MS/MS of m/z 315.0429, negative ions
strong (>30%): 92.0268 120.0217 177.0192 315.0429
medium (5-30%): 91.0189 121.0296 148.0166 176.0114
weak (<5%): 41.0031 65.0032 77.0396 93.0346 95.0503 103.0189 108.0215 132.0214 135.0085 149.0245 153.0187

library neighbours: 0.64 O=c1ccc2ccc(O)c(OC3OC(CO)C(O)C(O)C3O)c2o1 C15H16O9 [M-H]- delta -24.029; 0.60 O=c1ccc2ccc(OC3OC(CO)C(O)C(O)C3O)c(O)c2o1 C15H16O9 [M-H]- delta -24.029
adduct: [M-H]-
candidate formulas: C17H13ClO4 (-0.2 ppm), C12H14Cl2N4O2 (+2.5 ppm), C13H11F3N2O2S (+2.7 ppm); 42 CHNOPSFCl formulas within 5 ppm
formula: C17H13ClO4
precursor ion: C17H12ClO4-
groups: phenol, benzene ring, aryl chloride
smiles: Cc1cc(Oc2coc3cc(O)ccc3c2=O)cc(C)c1Cl
instrument: Orbitrap ID-X, MSn scans merged into one pseudo-MS2
collision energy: NCE 20/40/60 merged
